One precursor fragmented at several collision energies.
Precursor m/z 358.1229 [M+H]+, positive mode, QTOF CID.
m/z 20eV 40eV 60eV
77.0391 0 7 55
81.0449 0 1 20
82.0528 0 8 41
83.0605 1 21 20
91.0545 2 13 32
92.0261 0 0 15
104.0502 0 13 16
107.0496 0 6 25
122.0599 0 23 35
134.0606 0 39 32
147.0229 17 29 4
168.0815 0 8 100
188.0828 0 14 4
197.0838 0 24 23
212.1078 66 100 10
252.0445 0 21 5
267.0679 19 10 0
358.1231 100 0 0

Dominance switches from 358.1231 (C18H20N3O3S+) to 168.0815 (C12H10N+) across the collision energy range.
Q: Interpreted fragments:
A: 267.0679 C11H13N3O3S+, 212.1078 C14H14NO+, 197.0838 C13H11NO+, 168.0815 C12H10N+, 134.0606 C8H8NO+, 122.0599 C7H8NO+, 107.0496 C7H7O+, 104.0502 C7H6N+
Q: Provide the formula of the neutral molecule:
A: C18H19N3O3S
Q: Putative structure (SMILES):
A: COc1ccc(N(Cc2ccccc2)S(=O)(=O)c2cnn(C)c2)cc1
